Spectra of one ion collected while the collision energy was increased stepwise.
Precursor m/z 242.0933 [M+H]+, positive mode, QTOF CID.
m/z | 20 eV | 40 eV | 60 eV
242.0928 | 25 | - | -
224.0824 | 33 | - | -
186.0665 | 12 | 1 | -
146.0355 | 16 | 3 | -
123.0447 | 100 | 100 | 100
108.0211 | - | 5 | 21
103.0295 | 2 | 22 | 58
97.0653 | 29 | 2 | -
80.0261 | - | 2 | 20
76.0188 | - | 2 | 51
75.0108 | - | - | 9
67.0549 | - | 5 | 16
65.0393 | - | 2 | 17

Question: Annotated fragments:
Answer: 224.0824 C13H10N3O+, 186.0665 C10H8N3O+, 146.0355 C7H4N3O+, 123.0447 C7H7O2+, 103.0295 C6H3N2+, 97.0653 C6H9O+, 76.0188 C5H2N+, 67.0549 C5H7+
Question: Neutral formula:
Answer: C13H11N3O2
Question: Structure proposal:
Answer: CCc1ccc(C(=O)Nc2ccc(C#N)cn2)o1
Question: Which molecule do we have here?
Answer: N-(5-cyanopyridin-2-yl)-5-ethylfuran-2-carboxamide
